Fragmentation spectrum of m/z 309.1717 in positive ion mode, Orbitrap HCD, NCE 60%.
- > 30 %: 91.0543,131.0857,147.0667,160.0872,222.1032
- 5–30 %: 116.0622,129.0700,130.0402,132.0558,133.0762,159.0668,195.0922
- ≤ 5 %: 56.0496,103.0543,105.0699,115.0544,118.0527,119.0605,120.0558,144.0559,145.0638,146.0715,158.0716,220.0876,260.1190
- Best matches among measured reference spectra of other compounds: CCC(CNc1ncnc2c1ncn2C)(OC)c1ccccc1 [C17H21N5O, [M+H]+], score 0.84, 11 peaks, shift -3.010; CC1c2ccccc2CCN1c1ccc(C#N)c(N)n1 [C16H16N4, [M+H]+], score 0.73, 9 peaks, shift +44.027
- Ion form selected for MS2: [M+H]+
- Identify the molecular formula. C18H20N4O
- For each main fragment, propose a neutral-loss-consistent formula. 159.0668 C8H7N4+; 147.0667 C7H7N4+; 132.0558 C7H6N3+; 131.0857 C10H11+; 130.0402 C7H4N3+; 129.0700 C10H9+; 116.0622 C9H8+; 91.0543 C7H7+
- Ring/double-bond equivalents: 11
- Translate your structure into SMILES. C(C)C(CNc1ncnc2cnccc12)(OC)c1ccccc1
